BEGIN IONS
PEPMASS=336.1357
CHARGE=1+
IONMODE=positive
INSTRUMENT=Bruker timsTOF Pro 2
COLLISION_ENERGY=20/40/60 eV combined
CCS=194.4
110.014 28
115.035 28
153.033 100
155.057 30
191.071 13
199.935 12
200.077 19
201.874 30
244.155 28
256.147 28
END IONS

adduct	[M+H]+
formula	C16H18FN3O4
smiles	COc1cc(C(=O)NC2COCC2Oc2cnn(C)c2)ccc1F
name	4-fluoro-3-methoxy-N-[(3S,4S)-4-[(1-methyl-1H-pyrazol-4-yl)oxy]oxolan-3-yl]benzamide
